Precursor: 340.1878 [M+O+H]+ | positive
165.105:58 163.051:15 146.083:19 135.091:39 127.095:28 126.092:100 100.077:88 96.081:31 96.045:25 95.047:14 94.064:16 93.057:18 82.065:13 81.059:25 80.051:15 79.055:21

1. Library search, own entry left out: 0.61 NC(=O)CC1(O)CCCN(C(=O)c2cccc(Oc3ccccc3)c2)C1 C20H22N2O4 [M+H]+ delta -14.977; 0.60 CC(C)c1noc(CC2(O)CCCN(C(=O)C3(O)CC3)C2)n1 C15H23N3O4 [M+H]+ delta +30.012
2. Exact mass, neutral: 323.1845
3. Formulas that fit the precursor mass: C16H31ClFNS (+2.0 ppm), C16H25N3O4 (+3.4 ppm), C16H26ClN5 (-6.4 ppm); 25 CHNOPSFCl formulas within 10 ppm
4. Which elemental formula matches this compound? C16H25N3O4
5. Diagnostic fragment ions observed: 100.077 = methylene-morpholinium
6. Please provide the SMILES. Cc1ccc(N2CCN(CC(O)CN3CCOCC3)CC2=O)o1
7. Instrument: Bruker timsTOF Pro 2
8. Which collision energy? 60 eV
